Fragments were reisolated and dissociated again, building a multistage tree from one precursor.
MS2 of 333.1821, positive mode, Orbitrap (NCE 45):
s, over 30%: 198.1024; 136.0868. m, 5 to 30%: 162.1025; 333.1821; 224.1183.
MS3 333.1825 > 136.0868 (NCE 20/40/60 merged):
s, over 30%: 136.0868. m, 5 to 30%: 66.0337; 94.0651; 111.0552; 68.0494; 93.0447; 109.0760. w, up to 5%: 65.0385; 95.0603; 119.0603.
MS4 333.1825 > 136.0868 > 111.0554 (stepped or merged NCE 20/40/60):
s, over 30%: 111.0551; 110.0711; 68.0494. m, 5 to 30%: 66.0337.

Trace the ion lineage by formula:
C19H21N6+ -(C12H11N3)-> C7H10N3+
1. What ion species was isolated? [M+H]+
2. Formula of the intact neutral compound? C19H20N6
3. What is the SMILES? c1(C)ccnc(N2CCN(c3ccc(-c4ccccc4)nn3)CC2)n1
